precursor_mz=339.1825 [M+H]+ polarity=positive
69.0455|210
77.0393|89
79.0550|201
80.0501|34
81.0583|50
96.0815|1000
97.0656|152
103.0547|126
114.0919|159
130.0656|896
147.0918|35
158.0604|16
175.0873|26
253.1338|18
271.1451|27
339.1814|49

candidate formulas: C9H23FN10OS (-2.6 ppm), C18H27ClN2O2 (-2.6 ppm), C19H22N4O2 (+2.8 ppm), C16H23F5N2 (-8.6 ppm), C12H27FN6S2 (+8.7 ppm); 37 CHNOPSFCl formulas within 10 ppm
formula: C19H22N4O2
fragments: 130.0656 C9H8N+; 96.0815 C6H10N+; 69.0455 C3H5N2+
smiles: N#CCc1ccccc1CC(=O)NC1CC(Cn2ccnc2)CC1O
instrument: Bruker timsTOF Pro 2
collision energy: 40 eV
ccs: 177.7
